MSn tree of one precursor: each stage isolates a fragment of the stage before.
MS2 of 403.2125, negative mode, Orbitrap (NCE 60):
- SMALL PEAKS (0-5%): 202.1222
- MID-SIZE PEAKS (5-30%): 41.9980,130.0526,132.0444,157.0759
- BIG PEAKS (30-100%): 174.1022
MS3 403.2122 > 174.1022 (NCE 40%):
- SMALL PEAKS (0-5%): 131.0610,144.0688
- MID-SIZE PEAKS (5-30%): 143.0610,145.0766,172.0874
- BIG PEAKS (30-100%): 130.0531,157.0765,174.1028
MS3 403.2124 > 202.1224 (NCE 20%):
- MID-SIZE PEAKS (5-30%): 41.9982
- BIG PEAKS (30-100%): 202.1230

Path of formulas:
C24H27N4O2- -(C13H13O2)-> C11H14N4-
ADDUCT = [M-H]-
FORMULA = C24H28N4O2
SMILES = C(CC(C)C)(C(=O)NCCCc1nc2ccccc2[nH]1)N1Cc2ccccc2C1=O
